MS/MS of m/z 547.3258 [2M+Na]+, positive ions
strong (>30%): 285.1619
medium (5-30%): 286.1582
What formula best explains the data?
C15H22N2O2
MS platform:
Bruker timsTOF Pro 2
Which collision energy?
40 eV
Collision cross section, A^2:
224.3
